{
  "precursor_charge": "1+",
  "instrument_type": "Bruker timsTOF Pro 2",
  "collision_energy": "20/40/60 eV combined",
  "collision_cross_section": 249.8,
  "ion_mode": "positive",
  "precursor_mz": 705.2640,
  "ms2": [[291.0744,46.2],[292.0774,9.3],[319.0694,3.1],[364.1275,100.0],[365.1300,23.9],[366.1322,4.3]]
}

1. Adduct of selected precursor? [2M+Na]+
2. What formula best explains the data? C18H19N3O4
3. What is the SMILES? COC(=O)c1cccc(C(=O)NC(C(=O)N(C)C)c2ccccc2)n1
